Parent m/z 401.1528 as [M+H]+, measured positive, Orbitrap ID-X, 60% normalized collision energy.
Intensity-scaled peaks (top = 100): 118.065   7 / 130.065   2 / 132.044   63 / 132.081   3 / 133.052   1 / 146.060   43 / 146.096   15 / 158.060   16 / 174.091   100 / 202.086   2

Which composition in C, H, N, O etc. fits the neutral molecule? C21H24N2O4S
Deduced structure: CC(C)c1cccc(S(=O)(=O)NC(=O)CCC2Cc3ccccc3NC2=O)c1
